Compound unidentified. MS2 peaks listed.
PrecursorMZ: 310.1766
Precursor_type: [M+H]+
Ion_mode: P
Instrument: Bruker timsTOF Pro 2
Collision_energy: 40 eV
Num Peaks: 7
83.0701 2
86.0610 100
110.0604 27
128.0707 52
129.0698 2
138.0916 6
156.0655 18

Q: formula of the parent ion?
C15H24N3O4+
What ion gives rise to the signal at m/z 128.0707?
C6H10NO2+
Formula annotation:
C15H23N3O4
2D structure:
CCc1noc(CC)c1CNC(=O)C1COCCN1C(C)=O
